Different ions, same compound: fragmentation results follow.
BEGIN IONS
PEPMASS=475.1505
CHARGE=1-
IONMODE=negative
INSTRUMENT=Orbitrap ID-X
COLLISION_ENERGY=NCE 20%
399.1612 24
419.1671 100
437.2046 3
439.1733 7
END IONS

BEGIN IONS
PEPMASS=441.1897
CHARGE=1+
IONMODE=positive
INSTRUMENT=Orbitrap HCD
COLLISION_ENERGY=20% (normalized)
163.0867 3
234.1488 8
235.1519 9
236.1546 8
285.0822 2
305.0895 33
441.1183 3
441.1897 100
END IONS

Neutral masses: 440.1811 from 475.1505 as [M+Cl]-; 440.1824 from 441.1897 as [M+H]+.
1. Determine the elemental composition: C24H23F3N4O
2. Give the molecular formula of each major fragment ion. from the [M+H]+ precursor, 305.0895 C16H12F3N2O+
3. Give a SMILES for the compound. CC(C)c1ccc(NC(=O)c2c(-c3cc(F)ccc3F)ccnc2N2CCC(F)C2)cn1
4. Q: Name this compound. Nav1.1 activator 1
